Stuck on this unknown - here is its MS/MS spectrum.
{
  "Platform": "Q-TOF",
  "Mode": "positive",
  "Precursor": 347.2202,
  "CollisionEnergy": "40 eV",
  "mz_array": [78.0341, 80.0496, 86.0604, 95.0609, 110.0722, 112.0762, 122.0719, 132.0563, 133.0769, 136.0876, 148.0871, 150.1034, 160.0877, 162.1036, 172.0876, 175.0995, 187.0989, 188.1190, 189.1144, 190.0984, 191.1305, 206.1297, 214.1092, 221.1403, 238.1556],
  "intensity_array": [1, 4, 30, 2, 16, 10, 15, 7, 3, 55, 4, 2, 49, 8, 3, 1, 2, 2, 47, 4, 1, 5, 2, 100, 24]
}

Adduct [M+H]+ -> M = 347.2202 - 1.0073 = 346.2129 Da
With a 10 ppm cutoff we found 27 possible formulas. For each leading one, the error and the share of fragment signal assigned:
C14H27FN6O3 +0.2 ppm, 98%
C17H26N6O2 +3.5 ppm, 100%
C12H27ClN10 +5.9 ppm, 83%
C16H30N2O6 +7.3 ppm, 66%
C22H26N4 -8.2 ppm, 66%
Top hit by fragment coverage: C17H26N6O2 [+3.5 ppm, RDBE 8]
Top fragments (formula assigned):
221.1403 C11H17N4O+, loss of C6H10N2O
189.1144 C10H13N4+, loss of C7H14N2O2
160.0877 C9H10N3+, loss of C8H17N3O2
136.0876 C7H10N3+, loss of C10H17N3O2
86.0604 C4H8NO+, loss of C13H19N5O
Portions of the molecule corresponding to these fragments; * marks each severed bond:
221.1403 *CN1CC(OC)CC1c1nc(C2CC2)n[nH]1
189.1144 *CN1CC(*)CC1c1nc(C2CC2)n[nH]1
136.0876 *CC(*)c1nc(C2CC2)n[nH]1
The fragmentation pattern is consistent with COC1CC(c2nc(C3CC3)n[nH]2)N(Cc2noc(C(C)(C)C)n2)C1, formula C17H26N6O2.
